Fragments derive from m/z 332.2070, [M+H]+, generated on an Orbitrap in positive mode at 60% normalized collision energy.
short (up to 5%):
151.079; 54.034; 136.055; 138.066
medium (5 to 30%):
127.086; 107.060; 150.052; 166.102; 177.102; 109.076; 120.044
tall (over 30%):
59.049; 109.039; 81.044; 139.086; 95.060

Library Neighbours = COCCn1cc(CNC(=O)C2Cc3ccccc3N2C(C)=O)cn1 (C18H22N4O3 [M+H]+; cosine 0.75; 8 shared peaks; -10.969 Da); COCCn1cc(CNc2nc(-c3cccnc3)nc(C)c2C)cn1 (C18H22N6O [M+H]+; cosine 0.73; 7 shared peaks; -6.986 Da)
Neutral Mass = 331.2008
Candidate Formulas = C12H26ClN9 (-0.7 ppm), C17H25N5O2 (-3.3 ppm), C15H24F3N5 (+4.1 ppm); 9 CHNOPSFCl formulas within 5 ppm
Formula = C17H25N5O2
Groups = amide, methoxy, pyrazole
Smiles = COCCn1cc(CNC(=O)c2cnn(C3CCCC3)c2C)cn1
